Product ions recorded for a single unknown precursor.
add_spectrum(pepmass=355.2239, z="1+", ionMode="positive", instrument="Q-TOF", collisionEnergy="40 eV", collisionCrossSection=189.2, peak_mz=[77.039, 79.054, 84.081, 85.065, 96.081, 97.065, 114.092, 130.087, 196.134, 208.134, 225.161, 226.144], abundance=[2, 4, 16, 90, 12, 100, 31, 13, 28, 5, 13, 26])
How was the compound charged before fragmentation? [M+H]+
Which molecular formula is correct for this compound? C18H30N2O5
Write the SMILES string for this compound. O1CCCCC1C(=O)NC1(CNC(=O)C2CCCCO2)CCOCC1
Which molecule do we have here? N-(4-{[(oxan-2-yl)formamido]methyl}oxan-4-yl)oxane-2-carboxamide
